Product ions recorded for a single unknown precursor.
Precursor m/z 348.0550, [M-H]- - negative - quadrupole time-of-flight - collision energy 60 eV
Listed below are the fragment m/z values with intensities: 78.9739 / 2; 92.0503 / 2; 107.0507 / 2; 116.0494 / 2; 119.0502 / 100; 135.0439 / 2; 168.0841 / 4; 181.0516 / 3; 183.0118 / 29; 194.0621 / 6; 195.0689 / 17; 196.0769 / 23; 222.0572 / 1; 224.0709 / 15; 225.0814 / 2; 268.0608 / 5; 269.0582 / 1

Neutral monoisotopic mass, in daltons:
349.0620
Formula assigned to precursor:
C16H14NO6S-
Identify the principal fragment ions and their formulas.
183.0118 C8H7O3S-, 119.0502 C8H7O-
Lost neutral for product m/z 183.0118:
C8H7NO3
Composition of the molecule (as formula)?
C16H15NO6S
functional_groups:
carboxylic acid; methoxy; aniline nitrogen; sulfonamide; benzene ring
Common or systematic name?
3-(1,3-dihydro-2-benzofuran-5-sulfonamido)-4-methoxybenzoic acid
Suggested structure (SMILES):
COc1ccc(C(=O)O)cc1NS(=O)(=O)c1ccc2c(c1)COC2
